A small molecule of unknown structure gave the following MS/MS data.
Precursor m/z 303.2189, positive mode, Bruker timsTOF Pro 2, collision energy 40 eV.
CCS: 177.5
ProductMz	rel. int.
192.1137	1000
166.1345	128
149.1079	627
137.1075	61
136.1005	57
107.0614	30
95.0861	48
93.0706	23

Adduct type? [M+H]+. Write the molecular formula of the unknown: C17H26N4O. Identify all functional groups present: urea, imidazole. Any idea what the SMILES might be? O=C(NCCc1cn2c(n1)CCCC2)NC(C1CC1)C1CC1. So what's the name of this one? 3-(dicyclopropylmethyl)-1-(2-{5H,6H,7H,8H-imidazo[1,2-a]pyridin-2-yl}ethyl)urea.
